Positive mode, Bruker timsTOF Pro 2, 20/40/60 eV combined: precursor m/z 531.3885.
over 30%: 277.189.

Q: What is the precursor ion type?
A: [2M+Na]+
Q: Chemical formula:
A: C14H26N2O2
Q: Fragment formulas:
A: 277.189 C14H26N2NaO2+
